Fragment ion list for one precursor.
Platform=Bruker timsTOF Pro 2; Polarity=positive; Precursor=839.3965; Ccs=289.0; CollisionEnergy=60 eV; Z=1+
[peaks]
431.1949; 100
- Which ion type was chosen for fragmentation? [2M+Na]+
- Elemental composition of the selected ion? C48H56N4NaO8+
- Major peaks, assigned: 431.1949 C24H28N2NaO4+
- Which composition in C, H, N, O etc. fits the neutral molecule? C24H28N2O4
- Annotation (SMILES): O=C(Nc1ccccc1)C1CCN(C(=O)c2ccc(OCC3CCCO3)cc2)CC1
